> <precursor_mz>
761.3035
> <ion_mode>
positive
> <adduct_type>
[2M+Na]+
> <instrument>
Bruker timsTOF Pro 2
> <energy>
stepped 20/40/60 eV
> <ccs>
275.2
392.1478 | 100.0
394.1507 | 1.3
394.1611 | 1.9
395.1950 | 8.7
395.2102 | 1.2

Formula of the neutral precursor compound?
C21H23NO5
Calculated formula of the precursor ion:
C42H46N2NaO10+
Major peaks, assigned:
392.1478 C21H23NNaO5+
Unsaturation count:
11
